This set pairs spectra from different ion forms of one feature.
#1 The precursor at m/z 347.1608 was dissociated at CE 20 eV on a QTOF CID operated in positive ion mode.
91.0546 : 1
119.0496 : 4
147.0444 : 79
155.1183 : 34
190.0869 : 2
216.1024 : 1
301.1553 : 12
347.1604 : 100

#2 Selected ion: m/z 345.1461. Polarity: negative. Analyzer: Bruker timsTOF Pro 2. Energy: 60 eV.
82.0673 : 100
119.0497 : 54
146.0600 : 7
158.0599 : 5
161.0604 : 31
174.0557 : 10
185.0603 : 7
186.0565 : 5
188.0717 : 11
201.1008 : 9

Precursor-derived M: 346.1535 from 347.1608 as [M+H]+, 346.1534 from 345.1461 as [M-H]-.
Q: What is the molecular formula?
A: C18H22N2O5
Q: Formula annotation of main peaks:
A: from the [M+H]+ precursor, 301.1553 C17H21N2O3+; 155.1183 C8H15N2O+; 147.0444 C9H7O2+; 119.0496 C8H7O+
Q: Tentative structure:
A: O=C(c1ccc2c(c1)COC2)N1CCN(C2(C(=O)O)CCOC2)CC1
